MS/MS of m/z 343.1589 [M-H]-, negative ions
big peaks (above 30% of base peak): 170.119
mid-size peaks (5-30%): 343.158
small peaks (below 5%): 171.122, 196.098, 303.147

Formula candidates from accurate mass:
C15H22F2N4O3 (+0.5 ppm), C13H22ClFN8 (+6.3 ppm), C17H25FO6 (+7.7 ppm); 52 CHNOPSFCl formulas within 10 ppm
Give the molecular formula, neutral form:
C15H22F2N4O3
Main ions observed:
196.098 C10H14NO3-, 170.119 C9H16NO2-
Which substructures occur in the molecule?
carboxylic acid, urea, pyrazole
Propose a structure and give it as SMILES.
CC(NC(=O)Nc1cnn(C)c1C(F)F)C1CC(C(=O)O)C1(C)C
Instrument:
Bruker timsTOF Pro 2
Which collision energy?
20 eV
Collision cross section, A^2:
189.4
